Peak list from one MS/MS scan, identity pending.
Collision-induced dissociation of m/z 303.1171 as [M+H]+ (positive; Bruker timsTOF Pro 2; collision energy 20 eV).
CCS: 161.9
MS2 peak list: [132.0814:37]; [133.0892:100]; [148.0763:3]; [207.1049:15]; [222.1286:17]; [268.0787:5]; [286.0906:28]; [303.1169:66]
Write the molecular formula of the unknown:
C16H18N2O2S
Q: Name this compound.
2-[(7-methyl-2,3-dihydro-1H-indol-1-yl)methyl]benzene-1-sulfonamide
Can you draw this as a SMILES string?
Cc1cccc2c1N(Cc1ccccc1S(N)(=O)=O)CC2
